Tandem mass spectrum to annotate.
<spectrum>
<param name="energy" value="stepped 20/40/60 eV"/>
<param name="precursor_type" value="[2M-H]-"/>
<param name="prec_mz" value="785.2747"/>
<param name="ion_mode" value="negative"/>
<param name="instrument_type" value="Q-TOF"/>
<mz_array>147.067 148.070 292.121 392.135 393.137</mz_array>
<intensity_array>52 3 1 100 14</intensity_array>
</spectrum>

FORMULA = C18H18F3N5O2
SMILES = Cc1cc2nccc(NC(=O)NCc3ccc(COCC(F)(F)F)cc3)n2n1
